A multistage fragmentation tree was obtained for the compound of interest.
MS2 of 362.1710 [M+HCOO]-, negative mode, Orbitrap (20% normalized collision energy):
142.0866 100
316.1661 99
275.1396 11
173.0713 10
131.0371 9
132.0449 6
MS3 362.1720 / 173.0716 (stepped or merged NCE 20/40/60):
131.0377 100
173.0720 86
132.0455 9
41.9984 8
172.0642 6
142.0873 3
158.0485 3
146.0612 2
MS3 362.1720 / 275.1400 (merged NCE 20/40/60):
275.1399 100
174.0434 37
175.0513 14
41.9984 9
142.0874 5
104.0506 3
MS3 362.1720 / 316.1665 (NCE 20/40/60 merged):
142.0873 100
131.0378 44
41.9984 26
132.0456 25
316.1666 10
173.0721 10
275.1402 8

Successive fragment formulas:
C18H24N3O5-, minus C8H15NO4 gives C10H9N2O-
C18H24N3O5-, minus CH2O2 gives C17H22N3O3-
Proposed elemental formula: C17H23N3O3
SMILES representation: Cc1noc(-c2ccccc2)c1NC(=O)NC(C)(C)C(C)(C)O
